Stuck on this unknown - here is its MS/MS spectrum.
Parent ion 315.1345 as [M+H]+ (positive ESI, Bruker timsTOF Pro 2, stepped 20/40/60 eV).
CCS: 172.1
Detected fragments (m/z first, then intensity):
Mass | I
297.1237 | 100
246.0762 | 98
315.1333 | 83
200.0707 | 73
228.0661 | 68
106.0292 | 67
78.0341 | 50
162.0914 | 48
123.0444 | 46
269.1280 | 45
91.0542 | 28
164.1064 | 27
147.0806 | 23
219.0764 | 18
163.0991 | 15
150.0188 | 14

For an [M+H]+ ion, the uncharged species has mass 315.1345 - 1.0073 = 314.1272 Da.
48 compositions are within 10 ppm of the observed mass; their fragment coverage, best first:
C10H18N8O2S -0.4 ppm, 100%
C17H18N2O4 +1.8 ppm, 100%
C12H19ClN6O2 +4.5 ppm, 100%
C11H19N6O3P +5.1 ppm, 100%
C10H15FN8O3 +6.7 ppm, 100%
Tie-break: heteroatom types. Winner C17H18N2O4 (+1.8 ppm, RDBE 10); runner-up C10H18N8O2S needs more element kinds.
Working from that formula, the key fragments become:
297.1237 C17H17N2O3+, loss of water (H2O)
269.1280 C16H17N2O2+, loss of formic acid (or H2O + CO) (CH2O2)
162.0914 C10H12NO+, loss of C7H7NO3
106.0292 C6H4NO+, loss of C11H15NO3
78.0341 C5H4N+, loss of C12H15NO4
Matched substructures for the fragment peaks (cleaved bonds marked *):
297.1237 *C(=O)c1ccc(C(=O)N2CCCC2c2ccc(CC)o2)cn1
269.1280 *c1ccc(C(=O)N2CCCC2c2ccc(CC)o2)cn1
162.0914 *N1CCCC1c1ccc(CC)o1
78.0341 *c1ccc(*)nc1
The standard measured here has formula C17H18N2O4 and structure CCc1ccc(C2CCCN2C(=O)c2ccc(C(=O)O)nc2)o1.
